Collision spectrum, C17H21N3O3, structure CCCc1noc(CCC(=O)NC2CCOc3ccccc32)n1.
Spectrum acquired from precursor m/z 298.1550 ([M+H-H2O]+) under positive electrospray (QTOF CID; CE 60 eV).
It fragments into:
mass/charge        Relative intensity
66.0342            8
77.0389            21
94.0291            77
104.0500           15
106.0654           31
122.0242           100
124.0402           7
130.0658           7
132.0812           7
144.0806           8
158.0973           9
160.1125           7
